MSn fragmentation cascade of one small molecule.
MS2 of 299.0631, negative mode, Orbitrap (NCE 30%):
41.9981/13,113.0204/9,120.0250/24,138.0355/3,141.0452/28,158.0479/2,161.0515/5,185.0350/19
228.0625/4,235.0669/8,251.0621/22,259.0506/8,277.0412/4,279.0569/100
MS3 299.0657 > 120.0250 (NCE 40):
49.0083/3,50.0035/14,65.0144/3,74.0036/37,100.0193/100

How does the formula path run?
C16H9F2N2O2- -(C9H6FNO2)-> C7H3FN-
1. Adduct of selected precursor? [M-H]-
2. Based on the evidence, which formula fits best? C16H10F2N2O2
3. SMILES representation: O=C(Nc1nc(-c2ccccc2)co1)c1ccc(F)cc1F
